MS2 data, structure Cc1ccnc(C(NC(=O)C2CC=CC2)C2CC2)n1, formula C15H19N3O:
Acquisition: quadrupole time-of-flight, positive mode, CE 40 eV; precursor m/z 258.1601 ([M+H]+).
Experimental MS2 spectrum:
Strong (> 30 %): [132.0689 147.0927]
Medium (5–30 %): [131.0611 145.0770]
Weak (≤ 5 %): [95.0621 120.0816 122.0720]
Collision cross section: 160.8
